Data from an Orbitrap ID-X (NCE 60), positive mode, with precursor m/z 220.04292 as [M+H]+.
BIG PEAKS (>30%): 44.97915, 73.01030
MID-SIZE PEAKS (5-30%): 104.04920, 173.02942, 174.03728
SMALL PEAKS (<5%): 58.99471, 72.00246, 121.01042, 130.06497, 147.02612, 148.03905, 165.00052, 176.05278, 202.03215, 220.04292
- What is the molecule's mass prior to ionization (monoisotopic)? 219.0354
- Formula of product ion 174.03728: C10H8NS+
- Losses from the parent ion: CH2O2 (formic acid (or H2O + CO)) to 174.03728
- Give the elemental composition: C11H9NO2S
- Substructures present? carboxylic acid; benzene ring; thiazole
- SMILES: Cc1cnc(-c2cccc(C(=O)O)c2)s1
